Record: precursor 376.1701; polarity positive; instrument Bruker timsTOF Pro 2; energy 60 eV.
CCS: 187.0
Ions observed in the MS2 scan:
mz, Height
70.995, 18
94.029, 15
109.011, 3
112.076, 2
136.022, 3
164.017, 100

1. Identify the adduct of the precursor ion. [M+H]+
2. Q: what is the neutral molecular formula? C19H25N3O3S
3. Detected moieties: amide; tertiary amine; pyrrolidine; furan; thiazole
4. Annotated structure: O=C(CN(Cc1csc(-c2ccoc2)n1)CC1CCCO1)N1CCCC1
